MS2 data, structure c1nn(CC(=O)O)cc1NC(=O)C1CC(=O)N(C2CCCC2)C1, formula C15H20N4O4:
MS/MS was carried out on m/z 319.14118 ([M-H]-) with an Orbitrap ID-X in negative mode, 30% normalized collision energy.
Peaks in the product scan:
strong (>30%): 98.02434 195.11350 248.14004
medium (5-30%): 275.15112 178.08696 97.04037 178.06186 41.99814 96.05633
weak (<5%): 319.14108 150.09177 127.05089
